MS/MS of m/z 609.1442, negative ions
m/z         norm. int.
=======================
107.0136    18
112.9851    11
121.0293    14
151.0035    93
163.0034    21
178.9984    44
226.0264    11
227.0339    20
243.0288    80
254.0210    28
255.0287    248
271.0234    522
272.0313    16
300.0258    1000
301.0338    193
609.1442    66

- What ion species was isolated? [M-H]-
- Formulas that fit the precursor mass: C27H30O16 (-3.1 ppm), C24H26Cl2F2N10O3 (-3.2 ppm), C22H27N8O11P (-3.6 ppm); 510 CHNOPSFCl formulas within 5 ppm
- Based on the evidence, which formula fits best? C27H30O16
- Moieties: phenol, alcohol, glycoside, benzene ring
- Structure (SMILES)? CC1OC(OCC2OC(Oc3c(-c4ccc(O)c(O)c4)oc4cc(O)cc(O)c4c3=O)C(O)C(O)C2O)C(O)C(O)C1O
- Known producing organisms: Hypericum perforatum, Styphnolobium japonicum, Vitis vinifera, Ginkgo biloba and others
- Instrument: Orbitrap ID-X
- Which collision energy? stepped or merged NCE 20/45/60
